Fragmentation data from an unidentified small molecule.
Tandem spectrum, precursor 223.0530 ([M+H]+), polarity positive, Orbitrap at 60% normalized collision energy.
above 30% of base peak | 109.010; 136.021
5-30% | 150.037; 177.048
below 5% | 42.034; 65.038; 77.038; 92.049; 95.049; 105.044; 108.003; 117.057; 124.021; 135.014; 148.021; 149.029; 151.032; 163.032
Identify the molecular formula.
C10H10N2O2S
Groups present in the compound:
carboxylic acid; aniline nitrogen; benzene ring; thiazole
2D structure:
CN(CC(=O)O)c1nc2ccccc2s1
